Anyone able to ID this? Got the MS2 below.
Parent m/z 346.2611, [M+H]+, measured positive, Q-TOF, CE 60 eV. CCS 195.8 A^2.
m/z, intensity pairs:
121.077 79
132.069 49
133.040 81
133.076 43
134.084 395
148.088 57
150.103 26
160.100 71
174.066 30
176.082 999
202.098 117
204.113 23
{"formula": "C19H31N5O", "groups": "tertiary amine; urea; pyridine; piperazine", "smiles": "CCN1CCN(c2cc(CNC(=O)NC3CCCC3C)ccn2)CC1", "name": "1-{[2-(4-ethylpiperazin-1-yl)pyridin-4-yl]methyl}-3-(2-methylcyclopentyl)urea"}
